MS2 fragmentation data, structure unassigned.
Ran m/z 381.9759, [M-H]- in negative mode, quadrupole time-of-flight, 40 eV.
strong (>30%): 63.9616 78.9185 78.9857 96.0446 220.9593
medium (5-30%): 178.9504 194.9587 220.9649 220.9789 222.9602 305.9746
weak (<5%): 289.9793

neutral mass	382.9827
precursor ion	C15H13BrNO4S-
fragments	220.9593 C10H6BrO-; 96.0446 C5H6NO-; 78.9857 CH3O2S-
diagnostic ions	78.9185 = bromide
formula	C15H14BrNO4S
rdbe	9
groups	amide, benzene ring, furan, aryl bromide
name	5-(4-bromophenyl)-N-(1,1-dioxo-1lambda6-thiolan-3-yl)furan-2-carboxamide
smiles	O=C(NC1CCS(=O)(=O)C1)c1ccc(-c2ccc(Br)cc2)o1
